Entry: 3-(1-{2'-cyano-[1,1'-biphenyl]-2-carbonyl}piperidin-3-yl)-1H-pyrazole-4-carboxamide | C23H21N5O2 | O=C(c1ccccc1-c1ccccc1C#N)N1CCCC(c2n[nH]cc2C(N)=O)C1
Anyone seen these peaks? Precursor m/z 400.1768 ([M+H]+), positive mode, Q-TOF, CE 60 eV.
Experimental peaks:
151.0549:50 177.0581:19 178.0663:100 206.0610:23
